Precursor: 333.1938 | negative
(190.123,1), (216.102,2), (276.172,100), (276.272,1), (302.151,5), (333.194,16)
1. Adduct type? [M-H]-
2. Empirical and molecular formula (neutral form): C17H26N4O3
3. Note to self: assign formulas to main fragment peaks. 302.151 C16H20N3O3-; 276.172 C15H22N3O2-
4. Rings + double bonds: 7
5. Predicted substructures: amide, urea, benzene ring
6. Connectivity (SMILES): CNC(=O)NCCNC(=O)CNC(=O)c1ccc(C(C)(C)C)cc1
7. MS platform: Bruker timsTOF Pro 2
8. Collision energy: 20 eV
9. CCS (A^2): 185.8
